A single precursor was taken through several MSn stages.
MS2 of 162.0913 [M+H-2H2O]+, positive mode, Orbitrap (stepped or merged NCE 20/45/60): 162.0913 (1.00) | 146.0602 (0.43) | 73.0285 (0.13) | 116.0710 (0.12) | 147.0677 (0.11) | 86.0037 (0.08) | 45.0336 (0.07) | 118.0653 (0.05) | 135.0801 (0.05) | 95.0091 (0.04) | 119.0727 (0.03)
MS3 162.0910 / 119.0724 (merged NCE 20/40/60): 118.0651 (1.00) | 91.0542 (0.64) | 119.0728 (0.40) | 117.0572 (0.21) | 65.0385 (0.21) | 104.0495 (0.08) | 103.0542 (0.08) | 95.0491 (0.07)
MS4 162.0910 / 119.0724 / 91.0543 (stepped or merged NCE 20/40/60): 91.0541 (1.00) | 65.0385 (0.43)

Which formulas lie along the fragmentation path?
C10H12NO+, minus C2H3O gives C8H9N+, minus CH2N gives C7H7+
Formula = C10H15NO3
Smiles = O=C(O)C1CC(=O)N(C2CCCC2)C1
Name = 1-cyclopentyl-5-oxopyrrolidine-3-carboxylic acid
